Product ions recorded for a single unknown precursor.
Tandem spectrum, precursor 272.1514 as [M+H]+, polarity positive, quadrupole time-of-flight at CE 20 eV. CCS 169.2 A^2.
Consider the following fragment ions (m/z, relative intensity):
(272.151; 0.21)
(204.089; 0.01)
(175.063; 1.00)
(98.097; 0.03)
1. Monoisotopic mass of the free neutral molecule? 271.1433
2. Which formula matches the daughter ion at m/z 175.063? C8H7N4O+
3. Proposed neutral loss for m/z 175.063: C6H11N
4. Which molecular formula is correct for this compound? C14H17N5O
5. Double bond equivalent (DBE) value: 9
6. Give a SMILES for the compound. C1CCC12CCN2C(=O)Nc1ccc2nc(C)nn2c1
